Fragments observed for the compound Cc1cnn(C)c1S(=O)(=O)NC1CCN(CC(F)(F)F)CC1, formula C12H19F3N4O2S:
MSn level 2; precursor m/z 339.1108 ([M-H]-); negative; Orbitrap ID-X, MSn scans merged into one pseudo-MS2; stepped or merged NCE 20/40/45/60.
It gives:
# m/z	I(rel)	annotation
339.1107	100	C12H18F3N4O2S-
319.1042	5	C12H17F2N4O2S-
271.0666	3	C10H12FN4O2S-
269.1075	12	C11H17N4O2S-
251.0606	17
200.0494	2	C7H10N3O2S-
183.0120	4
174.0340	24	C5H8N3O2S-
159.0229	11	C5H7N2O2S-
119.0504	2
95.0613	15	C5H7N2-
93.0458	5	C5H5N2-
92.0380	2
77.9654	15	NO2S-
68.0504	8	C4H6N-
64.9698	8	HO2S-
63.9620	23	O2S-
